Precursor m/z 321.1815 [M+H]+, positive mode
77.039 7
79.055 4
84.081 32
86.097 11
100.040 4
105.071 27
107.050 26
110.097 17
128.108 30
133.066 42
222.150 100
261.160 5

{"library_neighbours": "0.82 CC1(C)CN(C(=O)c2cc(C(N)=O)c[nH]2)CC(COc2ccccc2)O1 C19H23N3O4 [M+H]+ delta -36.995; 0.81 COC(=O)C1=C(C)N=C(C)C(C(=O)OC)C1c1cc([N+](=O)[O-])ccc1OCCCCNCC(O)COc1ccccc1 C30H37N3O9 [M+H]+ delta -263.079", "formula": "C17H24N2O4", "fragments": "222.150 C13H20NO2+; 133.066 C9H9O+; 128.108 C7H14NO+; 110.097 C7H12N+; 107.050 C7H7O+; 105.071 C8H9+; 86.097 C5H12N+; 84.081 C5H10N+", "groups": "amide, benzene ring, morpholine", "smiles": "CC(=O)NCC(=O)N1CC(COc2ccccc2)OC(C)(C)C1", "name": "N-{2-[2,2-dimethyl-6-(phenoxymethyl)morpholin-4-yl]-2-oxoethyl}acetamide", "instrument": "Bruker timsTOF Pro 2", "collision_energy": "40 eV"}
